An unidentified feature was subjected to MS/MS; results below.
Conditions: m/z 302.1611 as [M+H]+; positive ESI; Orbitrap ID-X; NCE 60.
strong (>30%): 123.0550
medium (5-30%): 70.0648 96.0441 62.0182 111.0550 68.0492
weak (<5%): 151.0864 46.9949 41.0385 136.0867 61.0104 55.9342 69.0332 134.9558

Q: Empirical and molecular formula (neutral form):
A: C15H19N5O2
Q: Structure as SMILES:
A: C1CC(Oc2ccc(C)nn2)CN1C(=O)c1c(C)n[nH]c1C
